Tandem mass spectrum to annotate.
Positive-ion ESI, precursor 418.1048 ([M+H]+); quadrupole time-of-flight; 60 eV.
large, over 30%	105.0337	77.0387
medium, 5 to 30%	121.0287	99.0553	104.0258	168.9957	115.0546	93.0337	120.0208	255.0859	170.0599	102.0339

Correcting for [M+H]+, the parent compound comes out at 418.1048 - 1.0073 = 417.0975 Da.
Formula: C17H18F3N3O4S, +1.2 ppm, RDBE 9 (one of 212 candidates at 10 ppm).
Formulas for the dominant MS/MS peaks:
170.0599 C11H8NO+, loss of C6H11F3N2O3S
168.9957 C7H5O3S+, loss of C10H14F3N3O
105.0337 C7H5O+, loss of C10H14F3N3O3S; benzoyl
102.0339 C7H4N+, loss of C10H15F3N2O4S
99.0553 C4H7N2O+, loss of C13H12F3NO3S
93.0337 C6H5O+, loss of C11H14F3N3O3S
77.0387 C6H5+, loss of C11H14F3N3O4S; phenyl
Matched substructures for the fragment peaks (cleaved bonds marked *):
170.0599 *c1cccc(C(=O)NC(*)CC#C)c1
168.9957 *C(=O)c1cccc(S(*)(=O)=O)c1
105.0337 *C(=O)c1cccc(*)c1
99.0553 *N1CCNC(=O)C1
Final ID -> C#CCC(CC(F)(F)F)NC(=O)c1cccc(S(=O)(=O)N2CCNC(=O)C2)c1 | C17H18F3N3O4S
